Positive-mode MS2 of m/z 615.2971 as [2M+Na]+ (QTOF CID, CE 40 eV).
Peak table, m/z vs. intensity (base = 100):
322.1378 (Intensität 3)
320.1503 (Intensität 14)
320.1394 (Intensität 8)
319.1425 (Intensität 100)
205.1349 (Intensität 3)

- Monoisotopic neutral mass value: 296.1525
- Formula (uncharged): C18H20N2O2
- Proposed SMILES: Cn1cccc(NC(=O)Cc2ccc3c(c2)CCCC3)c1=O
